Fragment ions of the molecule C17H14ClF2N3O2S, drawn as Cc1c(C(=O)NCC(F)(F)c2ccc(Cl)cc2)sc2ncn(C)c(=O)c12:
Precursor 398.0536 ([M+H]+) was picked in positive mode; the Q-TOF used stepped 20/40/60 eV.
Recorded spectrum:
mass = 111.014; 138.002; 139.002; 165.997; 180.036; 207.024; 317.016; 337.021; 357.027; 358.040; 378.048; 398.055
rel_int = 99; 52; 88; 110; 69; 38; 60; 238; 78; 55; 191; 1000
assignment = -; -; -; -; -; -; -; -; -; C17H13ClN3O2S+; C17H14ClFN3O2S+; C17H15ClF2N3O2S+
